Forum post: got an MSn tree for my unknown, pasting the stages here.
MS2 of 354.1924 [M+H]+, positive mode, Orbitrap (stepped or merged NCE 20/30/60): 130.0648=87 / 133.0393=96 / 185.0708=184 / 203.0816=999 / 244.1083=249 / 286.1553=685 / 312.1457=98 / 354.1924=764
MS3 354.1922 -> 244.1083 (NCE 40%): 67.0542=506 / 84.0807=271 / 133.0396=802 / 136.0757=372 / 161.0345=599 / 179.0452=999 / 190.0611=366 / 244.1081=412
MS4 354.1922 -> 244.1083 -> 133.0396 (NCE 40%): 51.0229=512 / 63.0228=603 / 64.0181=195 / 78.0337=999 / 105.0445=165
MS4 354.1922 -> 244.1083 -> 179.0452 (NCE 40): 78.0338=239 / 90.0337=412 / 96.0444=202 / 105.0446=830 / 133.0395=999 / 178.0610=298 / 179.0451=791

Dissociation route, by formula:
C19H24N5O2+ -(C6H10N2)-> C13H14N3O2+ -(C6H9NO)-> C7H5N2O+
FORMULA: C19H23N5O2
SMILES: Cc1cc(C(=O)N2CCCC(n3ccnc3)C2)c2c(C(C)C)noc2n1
